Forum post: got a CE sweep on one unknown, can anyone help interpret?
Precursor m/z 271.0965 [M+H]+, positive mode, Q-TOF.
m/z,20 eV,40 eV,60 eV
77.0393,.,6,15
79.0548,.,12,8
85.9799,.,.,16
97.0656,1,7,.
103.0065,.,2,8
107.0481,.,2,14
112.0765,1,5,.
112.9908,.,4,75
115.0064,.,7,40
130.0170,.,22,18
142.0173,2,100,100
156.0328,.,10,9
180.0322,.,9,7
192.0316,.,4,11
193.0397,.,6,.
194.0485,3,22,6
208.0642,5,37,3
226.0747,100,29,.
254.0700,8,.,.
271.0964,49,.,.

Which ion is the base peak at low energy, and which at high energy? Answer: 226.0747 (C10H13ClN3O+) and 142.0173 (C5H5ClN3+), respectively.
Fragments: 226.0747 C10H13ClN3O+; 208.0642 C10H11ClN3+; 194.0485 C9H9ClN3+; 192.0316 C9H7ClN3+; 142.0173 C5H5ClN3+; 130.0170 C4H5ClN3+; 115.0064 C4H4ClN2+; 112.9908 C4H2ClN2+
Formula: C11H15ClN4O2
Smiles: NC(=O)C(O)C1CCN(c2ncc(Cl)cn2)CC1
